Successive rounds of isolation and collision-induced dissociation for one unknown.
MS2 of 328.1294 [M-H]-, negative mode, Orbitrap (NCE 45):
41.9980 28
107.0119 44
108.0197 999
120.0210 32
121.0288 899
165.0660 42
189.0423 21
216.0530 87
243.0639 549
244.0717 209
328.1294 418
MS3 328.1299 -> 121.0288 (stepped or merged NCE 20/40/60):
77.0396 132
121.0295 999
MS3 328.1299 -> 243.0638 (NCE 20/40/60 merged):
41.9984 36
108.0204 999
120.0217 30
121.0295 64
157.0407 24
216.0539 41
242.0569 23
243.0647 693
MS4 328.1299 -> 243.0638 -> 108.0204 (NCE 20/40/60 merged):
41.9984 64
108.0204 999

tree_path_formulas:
C17H18N3O4- -(C10H13N3O2)-> C7H5O2-
C17H18N3O4- -(C5H9O)-> C12H9N3O3- -(C8H7O2)-> C4H2N3O-
{"formula": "C17H19N3O4", "smiles": "n1(C2CCOCC2)cc(NC(=O)c2ccc(C(=O)OC)cc2)cn1"}
